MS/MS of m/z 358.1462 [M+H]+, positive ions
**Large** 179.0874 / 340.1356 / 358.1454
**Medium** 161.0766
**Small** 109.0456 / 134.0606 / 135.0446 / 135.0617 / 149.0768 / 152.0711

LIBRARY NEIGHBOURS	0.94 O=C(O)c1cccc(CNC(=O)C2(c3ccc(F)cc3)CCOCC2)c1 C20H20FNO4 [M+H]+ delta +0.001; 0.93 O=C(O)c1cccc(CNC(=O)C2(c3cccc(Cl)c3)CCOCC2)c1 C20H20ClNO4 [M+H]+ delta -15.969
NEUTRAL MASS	357.1376
CANDIDATE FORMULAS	C21H16FN5 (-0.1 ppm), C20H20FNO4 (+3.6 ppm), C16H22F2N3O2P (-8.0 ppm); 71 CHNOPSFCl formulas within 10 ppm
FORMULA	C20H20FNO4
FRAGMENTS	340.1356 C20H19FNO3+; 179.0874 C11H12FO+; 161.0766 C11H10F+; 152.0711 C8H10NO2+; 134.0606 C8H8NO+
SMILES	Fc1cccc(C2(C(=O)NCc3cccc(C(=O)O)c3)CCOCC2)c1
INSTRUMENT	Bruker timsTOF Pro 2
COLLISION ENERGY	20 eV
